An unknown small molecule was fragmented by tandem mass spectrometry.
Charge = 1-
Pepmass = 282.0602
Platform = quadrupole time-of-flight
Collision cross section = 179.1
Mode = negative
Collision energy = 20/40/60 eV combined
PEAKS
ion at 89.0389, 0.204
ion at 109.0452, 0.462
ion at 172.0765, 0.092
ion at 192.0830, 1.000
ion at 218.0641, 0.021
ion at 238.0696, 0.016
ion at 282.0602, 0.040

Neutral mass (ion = [M-H]-): 282.0602 + 1.0073 = 283.0675 Da.
Taking C13H14FNO3S from the 31 candidates at 10 ppm (-1.3 ppm error, RDBE 7).
Consistent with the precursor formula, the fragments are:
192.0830 C11H11FNO-, loss of C2H2O2S
172.0765 C11H10NO-, loss of C2H3FO2S
109.0452 C7H6F-, loss of C6H7NO3S
89.0389 C7H5-, loss of C6H8FNO3S
Substructure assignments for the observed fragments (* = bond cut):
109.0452 *c1cc(C)ccc1F
89.0389 *c1ccc(C)cc1*
The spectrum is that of 3-(2-fluoro-5-methylbenzamido)thiolane-3-carboxylic acid, C13H14FNO3S, SMILES c1(C)ccc(F)c(C(=O)NC2(C(=O)O)CCSC2)c1.
